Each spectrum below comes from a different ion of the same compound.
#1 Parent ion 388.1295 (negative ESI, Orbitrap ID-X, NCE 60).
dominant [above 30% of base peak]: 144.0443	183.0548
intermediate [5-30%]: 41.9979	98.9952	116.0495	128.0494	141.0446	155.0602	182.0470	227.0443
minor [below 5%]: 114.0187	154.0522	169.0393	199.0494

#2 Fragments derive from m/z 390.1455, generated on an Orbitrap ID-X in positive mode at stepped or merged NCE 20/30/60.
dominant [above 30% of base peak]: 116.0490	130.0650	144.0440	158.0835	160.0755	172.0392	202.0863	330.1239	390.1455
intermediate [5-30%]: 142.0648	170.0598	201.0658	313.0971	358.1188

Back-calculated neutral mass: 389.1368 from 388.1295 as [M-H]-, 389.1382 from 390.1455 as [M+H]+.
Which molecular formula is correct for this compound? C22H19N3O4. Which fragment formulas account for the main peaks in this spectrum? from the [M-H]- precursor, 183.0548 C11H7N2O-, 155.0602 C10H7N2-, 144.0443 C9H6NO-, 116.0495 C8H6N-, 41.9979 CNO-. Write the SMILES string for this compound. C(=O)(NC(Cc1c[nH]c2ccccc12)C(=O)OC)c1cc(=O)[nH]c2ccccc12.
